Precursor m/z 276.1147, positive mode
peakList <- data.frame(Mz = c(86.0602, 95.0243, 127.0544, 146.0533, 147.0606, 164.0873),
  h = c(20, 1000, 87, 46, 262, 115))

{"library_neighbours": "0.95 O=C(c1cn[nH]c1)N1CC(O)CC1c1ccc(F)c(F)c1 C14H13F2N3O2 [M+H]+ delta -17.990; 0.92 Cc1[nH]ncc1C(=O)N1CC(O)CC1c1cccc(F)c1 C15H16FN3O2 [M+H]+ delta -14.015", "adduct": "[M+H]+", "formula": "C14H14FN3O2", "smiles": "O=C(c1cn[nH]c1)N1CC(O)CC1c1ccc(F)cc1", "instrument": "Bruker timsTOF Pro 2", "collision_energy": "40 eV", "ccs": "160.6"}
